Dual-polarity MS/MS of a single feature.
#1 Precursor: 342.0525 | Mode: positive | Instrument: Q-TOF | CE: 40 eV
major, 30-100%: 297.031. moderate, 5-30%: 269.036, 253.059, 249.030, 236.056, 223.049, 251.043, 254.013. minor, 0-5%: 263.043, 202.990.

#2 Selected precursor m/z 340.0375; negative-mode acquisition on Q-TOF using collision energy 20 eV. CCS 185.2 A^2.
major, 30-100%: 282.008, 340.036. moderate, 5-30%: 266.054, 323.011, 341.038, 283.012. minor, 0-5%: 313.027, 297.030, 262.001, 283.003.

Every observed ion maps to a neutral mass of 341.0452 from 342.0525 as [M+H]+, 341.0448 from 340.0375 as [M-H]-.
formula	C14H10F3N3O2S
fragments	from the [M+H]+ precursor, 297.031 C13H8F3N2OS+, 269.036 C12H8F3N2S+, 253.059 C12H8F3N2O+, 251.043 C12H6F3N2O+, 202.990 C7H2F3N2S+
smiles	Cc1ccc(-c2cc(C(F)(F)F)c(C#N)c(SCC(N)=O)n2)o1
